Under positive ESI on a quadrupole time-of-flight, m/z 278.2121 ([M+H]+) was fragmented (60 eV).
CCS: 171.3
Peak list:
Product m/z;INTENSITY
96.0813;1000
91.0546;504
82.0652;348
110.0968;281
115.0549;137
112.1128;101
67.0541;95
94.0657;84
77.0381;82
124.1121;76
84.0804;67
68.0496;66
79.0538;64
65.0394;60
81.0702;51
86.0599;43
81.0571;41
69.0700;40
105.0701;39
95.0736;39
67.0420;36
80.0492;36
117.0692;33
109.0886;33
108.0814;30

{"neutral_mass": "277.2042", "precursor_ion": "C17H28NO2+", "fragments": "115.0549 C9H7+, 110.0968 C7H12N+, 96.0813 C6H10N+, 91.0546 C7H7+, 82.0652 C5H8N+", "diagnostic_ions": "77.0381 = phenyl", "formula": "C17H27NO2", "rdbe": "5", "groups": "alcohol, tertiary amine, benzene ring, pyrrolidine", "smiles": "CCCC1(CO)CCN(CCOc2cccc(C)c2)C1"}
